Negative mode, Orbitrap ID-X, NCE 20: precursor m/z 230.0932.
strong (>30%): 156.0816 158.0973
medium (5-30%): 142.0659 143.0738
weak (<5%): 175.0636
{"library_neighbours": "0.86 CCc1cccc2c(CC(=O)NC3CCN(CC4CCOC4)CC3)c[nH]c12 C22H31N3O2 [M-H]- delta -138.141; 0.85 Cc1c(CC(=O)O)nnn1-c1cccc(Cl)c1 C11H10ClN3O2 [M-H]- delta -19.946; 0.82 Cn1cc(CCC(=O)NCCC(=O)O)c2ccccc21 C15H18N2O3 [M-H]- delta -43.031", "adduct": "[M-H]-", "formula": "C12H13N3O2", "smiles": "Cc1ccc(-n2nnc(CC(=O)O)c2C)cc1"}
